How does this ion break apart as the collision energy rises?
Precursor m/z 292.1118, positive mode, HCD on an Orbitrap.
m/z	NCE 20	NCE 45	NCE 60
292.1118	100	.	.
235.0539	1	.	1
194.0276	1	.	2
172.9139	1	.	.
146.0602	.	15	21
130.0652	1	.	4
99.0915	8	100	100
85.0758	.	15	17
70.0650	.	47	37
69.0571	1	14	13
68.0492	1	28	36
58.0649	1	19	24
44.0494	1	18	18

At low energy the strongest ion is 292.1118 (C14H18N3O2S+), but at high energy 99.0915 (C5H11N2+) outgrows it.
Adduct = [M+H]+
Fragments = 99.0915 C5H11N2+; 85.0758 C4H9N2+; 70.0650 C4H8N+; 69.0571 C4H7N+; 68.0492 C4H6N+; 58.0649 C3H8N+; 44.0494 C2H6N+
Formula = C14H17N3O2S
Class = Organoheterocyclic compounds > Isoquinolines and derivatives
Smiles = O=S(=O)(c1cccc2cnccc12)N1CCCNCC1
Name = Fasudil
